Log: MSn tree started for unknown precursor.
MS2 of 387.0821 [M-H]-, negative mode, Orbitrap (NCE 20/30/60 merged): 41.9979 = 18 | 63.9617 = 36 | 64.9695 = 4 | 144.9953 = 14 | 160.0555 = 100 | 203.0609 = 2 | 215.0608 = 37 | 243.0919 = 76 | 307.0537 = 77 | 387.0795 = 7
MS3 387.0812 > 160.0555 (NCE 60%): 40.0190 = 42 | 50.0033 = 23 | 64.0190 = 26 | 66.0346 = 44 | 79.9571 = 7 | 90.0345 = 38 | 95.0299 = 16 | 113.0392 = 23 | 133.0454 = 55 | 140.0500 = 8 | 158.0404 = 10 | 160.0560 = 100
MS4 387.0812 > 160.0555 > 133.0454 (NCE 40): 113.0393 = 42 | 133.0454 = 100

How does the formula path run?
C19H16FN2O4S- -(C12H4FN2O2)-> C7H12O2S-
1. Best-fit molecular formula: C19H17FN2O4S
2. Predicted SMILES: O=C(c1cc(-c2ccc(F)cc2)c[nH]1)N1CC(S(=O)(=O)Cc2ccco2)C1
